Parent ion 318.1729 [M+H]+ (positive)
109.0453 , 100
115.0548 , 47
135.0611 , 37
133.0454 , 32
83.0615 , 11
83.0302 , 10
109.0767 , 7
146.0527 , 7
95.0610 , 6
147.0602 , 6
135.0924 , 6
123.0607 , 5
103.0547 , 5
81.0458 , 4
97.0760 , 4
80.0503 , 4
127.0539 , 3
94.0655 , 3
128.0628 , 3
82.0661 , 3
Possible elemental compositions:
C16H20FN5O (+1.4 ppm), C10H22F3N5O3 (-5.8 ppm), C13H26F3NO2S (+6.3 ppm); 25 CHNOPSFCl formulas within 10 ppm
Suggest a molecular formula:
C16H20FN5O
Which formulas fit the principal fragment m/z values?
147.0602 C10H8F+, 146.0527 C10H7F+, 135.0611 C9H8F+, 133.0454 C9H6F+, 109.0453 C7H6F+
Resolved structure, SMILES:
NC(=O)Cn1cc(CN2CCCCC2c2ccc(F)cc2)nn1
Which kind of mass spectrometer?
Bruker timsTOF Pro 2
Which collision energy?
60 eV
Collision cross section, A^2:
174.3
